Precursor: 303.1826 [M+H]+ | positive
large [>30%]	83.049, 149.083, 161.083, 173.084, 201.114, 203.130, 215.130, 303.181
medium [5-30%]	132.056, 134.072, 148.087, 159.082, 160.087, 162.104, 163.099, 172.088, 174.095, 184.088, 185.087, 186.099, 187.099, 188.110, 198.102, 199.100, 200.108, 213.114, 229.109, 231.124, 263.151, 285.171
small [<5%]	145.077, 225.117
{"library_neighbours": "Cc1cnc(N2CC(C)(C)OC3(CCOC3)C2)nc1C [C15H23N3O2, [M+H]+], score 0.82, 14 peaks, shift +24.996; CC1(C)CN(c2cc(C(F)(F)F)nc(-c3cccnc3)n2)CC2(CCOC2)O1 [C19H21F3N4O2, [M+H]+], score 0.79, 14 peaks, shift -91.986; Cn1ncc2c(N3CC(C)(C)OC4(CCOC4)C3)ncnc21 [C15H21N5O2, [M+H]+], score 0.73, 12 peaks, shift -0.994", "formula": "C16H22N4O2", "precursor_ion": "C16H23N4O2+", "smiles": "Cc1c(C)nnc(N2CC(C)(C)OC3(CCOC3)C2)c1C#N", "instrument": "Bruker timsTOF Pro 2", "collision_energy": "40 eV", "ccs": "169.4"}
